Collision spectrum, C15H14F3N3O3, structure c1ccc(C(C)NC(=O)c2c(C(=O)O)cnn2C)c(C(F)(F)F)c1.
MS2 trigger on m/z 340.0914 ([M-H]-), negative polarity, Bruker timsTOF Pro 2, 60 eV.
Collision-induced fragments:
68.996 7 CF3-
81.047 26
101.040 2 C8H5-
144.045 16 C9H6NO-
145.027 100 C7H4F3-
148.056 6 C9H7FN-
148.063 3
194.072 4
199.023 4
